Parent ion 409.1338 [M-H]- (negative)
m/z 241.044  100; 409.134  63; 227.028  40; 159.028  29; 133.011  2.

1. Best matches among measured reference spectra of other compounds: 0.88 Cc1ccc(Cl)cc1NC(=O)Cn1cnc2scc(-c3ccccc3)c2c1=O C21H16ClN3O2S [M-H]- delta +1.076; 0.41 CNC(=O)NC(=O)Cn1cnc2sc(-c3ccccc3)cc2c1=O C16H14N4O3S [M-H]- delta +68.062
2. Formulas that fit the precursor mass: C21H22N4O3S (-0.5 ppm), C12H23ClN8O6 (-4.5 ppm), C19H27ClF3O2P (+5.2 ppm), C17H25ClF6O2 (-8.9 ppm), C10H28ClFN8O2S2 (-9.4 ppm); 187 CHNOPSFCl formulas within 10 ppm
3. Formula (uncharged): C21H22N4O3S
4. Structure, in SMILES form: C(CCNC(=O)COc1ncnc2scc(-c3ccccc3)c12)N1CCCC1=O
5. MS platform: Bruker timsTOF Pro 2
6. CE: stepped 20/40/60 eV
7. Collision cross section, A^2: 198.7
